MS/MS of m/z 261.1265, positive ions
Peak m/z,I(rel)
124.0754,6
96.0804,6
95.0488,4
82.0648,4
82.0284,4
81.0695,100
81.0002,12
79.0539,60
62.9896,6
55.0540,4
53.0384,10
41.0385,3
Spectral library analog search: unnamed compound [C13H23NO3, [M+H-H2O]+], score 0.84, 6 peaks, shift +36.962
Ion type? [M+H]+
Possible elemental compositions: C11H20N2O3S (-0.9 ppm), C9H14F2N6O (-1.9 ppm), C12H13FN6 (+2.5 ppm), C11H17F5O (-2.8 ppm), C19H16O (-3.4 ppm); 8 CHNOPSFCl formulas within 5 ppm
Write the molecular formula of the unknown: C11H20N2O3S
Fragmentation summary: 124.0754 C7H10NO+; 96.0804 C6H10N+; 95.0488 C6H7O+; 81.0695 C6H9+; 81.0002 CH5O2S+; 79.0539 C6H7+; 62.9896 CH3OS+; 53.0384 C4H5+
Please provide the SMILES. CS(=O)(=O)CC1CCCN(C(=O)NC2CC2)C1
MS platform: Orbitrap ID-X
Collision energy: 60% (normalized)
